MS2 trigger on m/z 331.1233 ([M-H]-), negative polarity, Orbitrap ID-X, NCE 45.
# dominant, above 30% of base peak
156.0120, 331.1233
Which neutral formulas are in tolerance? C16H20N4O2S (-0.4 ppm), C17H26Cl2O2 (-1.2 ppm), C14H22FN2O4P (+1.4 ppm), C9H23ClFN6O2P (+3.9 ppm); 32 CHNOPSFCl formulas within 5 ppm
Give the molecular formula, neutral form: C16H20N4O2S
